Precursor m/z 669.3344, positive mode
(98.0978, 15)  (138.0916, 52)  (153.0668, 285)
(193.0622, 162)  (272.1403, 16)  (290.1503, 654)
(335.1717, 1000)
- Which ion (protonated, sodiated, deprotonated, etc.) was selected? [2M+H]+
- So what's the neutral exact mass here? 334.1641
- Molecular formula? C16H22N4O4
- Give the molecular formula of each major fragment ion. 335.1717 C16H23N4O4+; 290.1503 C15H20N3O3+; 193.0622 C9H9N2O3+; 153.0668 C7H9N2O2+; 138.0916 C8H12NO+
- Propose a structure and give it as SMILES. COC(=O)c1cccc(NC(=O)CNC2(C(N)=O)CCCCC2)n1
- Name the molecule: methyl 6-{2-[(1-carbamoylcyclohexyl)amino]acetamido}pyridine-2-carboxylate
- Which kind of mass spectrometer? Bruker timsTOF Pro 2
- Collision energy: 20/40/60 eV combined
- CCS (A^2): 246.3
